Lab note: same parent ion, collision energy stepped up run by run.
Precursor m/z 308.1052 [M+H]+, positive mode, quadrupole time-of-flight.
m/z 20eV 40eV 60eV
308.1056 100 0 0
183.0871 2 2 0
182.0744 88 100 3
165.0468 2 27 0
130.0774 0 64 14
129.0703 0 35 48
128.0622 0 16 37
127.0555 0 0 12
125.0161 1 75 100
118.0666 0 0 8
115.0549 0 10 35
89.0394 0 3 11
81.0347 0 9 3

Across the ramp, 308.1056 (C16H19ClNO3+) is the base peak at the low end and 125.0161 (C7H6Cl+) at the high end.
Q: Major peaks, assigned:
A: 182.0744 C10H13ClN+, 165.0468 C10H10Cl+, 130.0774 C10H10+, 129.0703 C10H9+, 128.0622 C10H8+, 127.0555 C10H7+, 125.0161 C7H6Cl+, 115.0549 C9H7+
Q: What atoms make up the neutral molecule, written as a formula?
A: C16H18ClNO3
Q: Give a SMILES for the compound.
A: O=C(CC1COC(=O)C1)NC1(Cc2cccc(Cl)c2)CC1
